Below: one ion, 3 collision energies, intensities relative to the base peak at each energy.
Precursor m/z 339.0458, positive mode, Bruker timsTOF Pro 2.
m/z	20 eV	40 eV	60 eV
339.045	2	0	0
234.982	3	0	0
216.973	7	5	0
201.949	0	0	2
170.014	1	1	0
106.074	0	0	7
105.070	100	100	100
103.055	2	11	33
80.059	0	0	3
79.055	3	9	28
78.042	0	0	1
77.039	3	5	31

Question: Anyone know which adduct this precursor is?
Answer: [M+H]+
Question: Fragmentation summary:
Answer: 105.070 C8H9+; 103.055 C8H7+; 79.055 C6H7+; 77.039 C6H5+
Question: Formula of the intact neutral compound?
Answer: C16H15ClO4S
Question: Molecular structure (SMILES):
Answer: O=S(=O)(CCc1ccccc1)c1cc2c(cc1Cl)OCCO2
